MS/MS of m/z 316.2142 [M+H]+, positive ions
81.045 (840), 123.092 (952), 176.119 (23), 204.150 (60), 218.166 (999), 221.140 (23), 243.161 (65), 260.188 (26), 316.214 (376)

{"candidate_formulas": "C14H26FN5O2 (-0.4 ppm), C15H30N3O2P (-2.0 ppm), C17H25N5O (+3.2 ppm), C11H27F2N5O3 (-4.0 ppm); 10 CHNOPSFCl formulas within 10 ppm", "formula": "C17H25N5O", "rdbe": "8", "smiles": "CCc1nnc(C23CCC2CCN3Cc2ccn(C(C)C)n2)o1", "instrument": "Bruker timsTOF Pro 2", "collision_energy": "20/40/60 eV combined", "ccs": "176.5"}
